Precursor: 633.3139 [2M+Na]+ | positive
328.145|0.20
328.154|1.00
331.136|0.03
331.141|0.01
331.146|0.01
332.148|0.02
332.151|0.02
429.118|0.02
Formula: C17H23NO4
Instrument: Bruker timsTOF Pro 2
Collision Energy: 20 eV
Ccs: 239.9
